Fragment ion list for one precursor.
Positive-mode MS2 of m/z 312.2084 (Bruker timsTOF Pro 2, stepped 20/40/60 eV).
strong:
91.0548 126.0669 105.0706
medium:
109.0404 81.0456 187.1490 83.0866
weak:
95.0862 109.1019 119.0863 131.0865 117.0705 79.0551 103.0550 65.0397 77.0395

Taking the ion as [M+H]+, the neutral mass is 312.2084 - 1.0073 = 311.2011 Da.
Q: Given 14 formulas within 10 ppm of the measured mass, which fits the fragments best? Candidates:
C16H26FN3O2 +0.7 ppm, 96%
C19H25N3O +4.4 ppm, 96%
C16H29N3OS -6.5 ppm, 96%
Result: C19H25N3O (+4.4 ppm, RDBE 9). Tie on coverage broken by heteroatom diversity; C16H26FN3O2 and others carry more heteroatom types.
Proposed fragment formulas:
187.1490 C14H19+, loss of C5H7N3O
126.0669 C5H8N3O+, loss of C14H18
109.0404 C5H5N2O+, loss of C14H21N
105.0706 C8H9+, loss of C11H17N3O
91.0548 C7H7+, loss of C12H19N3O; benzyl/tropylium
83.0866 C6H11+, loss of C13H15N3O
81.0456 C4H5N2+, loss of C15H21NO
Formula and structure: C19H25N3O; O=C(Cc1ccn[nH]1)NC(CC1CCCCC1)c1ccccc1
